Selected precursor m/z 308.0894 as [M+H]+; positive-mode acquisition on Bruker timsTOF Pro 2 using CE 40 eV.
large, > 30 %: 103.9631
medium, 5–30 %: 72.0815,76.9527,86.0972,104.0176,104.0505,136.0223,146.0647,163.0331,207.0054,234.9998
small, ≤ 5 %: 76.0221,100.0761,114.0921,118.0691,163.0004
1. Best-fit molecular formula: C14H17N3OS2
2. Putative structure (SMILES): CC(C)N(C)C(=O)CSc1nc(-c2ccccc2)ns1
3. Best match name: N-methyl-2-[(3-phenyl-1,2,4-thiadiazol-5-yl)sulfanyl]-N-(propan-2-yl)acetamide
